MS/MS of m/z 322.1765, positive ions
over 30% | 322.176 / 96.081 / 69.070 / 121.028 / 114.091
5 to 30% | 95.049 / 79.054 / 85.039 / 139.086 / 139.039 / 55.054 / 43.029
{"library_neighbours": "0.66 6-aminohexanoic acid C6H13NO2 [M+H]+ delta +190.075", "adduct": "[M+H]+", "formula": "C16H23N3O4", "precursor_ion": "C16H24N3O4+", "fragments": "121.028 C7H5O2+, 96.081 C6H10N+, 69.070 C5H9+", "class": "Benzenoids > Benzene and substituted derivatives > Benzoic acids and derivatives", "smiles": "CCOC(=O)c1ccc(OC(=O)CCCCCN=C(N)N)cc1", "name": "gabexate", "instrument": "Orbitrap ID-X", "collision_energy": "stepped or merged NCE 20/45/60"}
